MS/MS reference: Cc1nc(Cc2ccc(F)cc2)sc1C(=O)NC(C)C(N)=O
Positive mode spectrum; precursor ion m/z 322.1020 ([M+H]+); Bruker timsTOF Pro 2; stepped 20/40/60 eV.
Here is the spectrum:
- 70.9954:11%
- 109.0457:43%
- 153.0178:18%
- 234.0390:54%
- 277.0811:100%
- 322.1026:57%
